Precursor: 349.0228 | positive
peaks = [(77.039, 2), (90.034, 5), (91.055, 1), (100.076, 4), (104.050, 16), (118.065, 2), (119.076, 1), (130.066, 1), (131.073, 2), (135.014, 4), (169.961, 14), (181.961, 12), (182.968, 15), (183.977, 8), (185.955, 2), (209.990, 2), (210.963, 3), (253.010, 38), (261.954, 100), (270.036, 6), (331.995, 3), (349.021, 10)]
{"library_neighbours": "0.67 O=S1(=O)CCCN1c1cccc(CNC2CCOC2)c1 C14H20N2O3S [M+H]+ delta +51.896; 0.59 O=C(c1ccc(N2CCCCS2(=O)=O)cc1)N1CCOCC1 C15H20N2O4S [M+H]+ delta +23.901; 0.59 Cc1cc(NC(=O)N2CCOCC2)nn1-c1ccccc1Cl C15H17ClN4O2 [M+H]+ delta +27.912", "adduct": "[M+H]+", "neutral_mass": "348.0143", "formula": "C12H17BrN2O3S", "precursor_ion": "C12H18BrN2O3S+", "rdbe": "5", "smiles": "CC(C)(CNc1c(Br)cccc1S(C)(=O)=O)C(N)=O", "name": "3-[(2-bromo-6-methanesulfonylphenyl)amino]-2,2-dimethylpropanamide", "instrument": "Bruker timsTOF Pro 2", "collision_energy": "20/40/60 eV combined", "ccs": "163.3"}
